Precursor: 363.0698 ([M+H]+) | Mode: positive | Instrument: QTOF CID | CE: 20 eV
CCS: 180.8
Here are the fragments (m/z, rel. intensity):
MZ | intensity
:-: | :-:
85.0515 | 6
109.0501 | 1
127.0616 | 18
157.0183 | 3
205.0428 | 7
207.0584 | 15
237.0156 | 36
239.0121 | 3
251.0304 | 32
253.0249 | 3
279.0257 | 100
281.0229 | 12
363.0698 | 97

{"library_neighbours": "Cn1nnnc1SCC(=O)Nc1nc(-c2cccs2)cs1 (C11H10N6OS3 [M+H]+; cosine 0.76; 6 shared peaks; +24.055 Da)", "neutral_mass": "362.0620", "formula": "C14H14N6O2S2", "smiles": "O=C(CSCc1nc2sc3c(c2c(=O)[nH]1)CCC3)Nc1nnc[nH]1"}
